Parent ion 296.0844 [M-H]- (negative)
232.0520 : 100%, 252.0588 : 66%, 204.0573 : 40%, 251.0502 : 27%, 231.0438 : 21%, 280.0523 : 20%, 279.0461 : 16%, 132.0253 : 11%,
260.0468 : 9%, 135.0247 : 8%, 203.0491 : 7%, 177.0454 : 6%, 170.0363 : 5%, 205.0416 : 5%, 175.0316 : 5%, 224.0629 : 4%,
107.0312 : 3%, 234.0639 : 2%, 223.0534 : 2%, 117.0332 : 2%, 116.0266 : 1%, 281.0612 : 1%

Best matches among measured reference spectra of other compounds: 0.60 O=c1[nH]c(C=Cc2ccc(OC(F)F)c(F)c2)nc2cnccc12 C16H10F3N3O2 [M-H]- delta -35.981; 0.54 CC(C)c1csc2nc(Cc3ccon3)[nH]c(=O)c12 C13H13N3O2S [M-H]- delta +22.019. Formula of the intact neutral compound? C16H12FN3O2. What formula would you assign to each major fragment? 280.0523 C15H7FN3O2-; 260.0468 C15H6N3O2-; 252.0588 C14H7FN3O-; 232.0520 C14H6N3O-; 170.0363 C9H4N3O-; 135.0247 C8H4FO-. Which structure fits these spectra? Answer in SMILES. n1c(C=Cc2ccc(F)c(OC)c2)[nH]c(=O)c2ccncc12. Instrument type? Bruker timsTOF Pro 2. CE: 60 eV. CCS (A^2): 173.5.
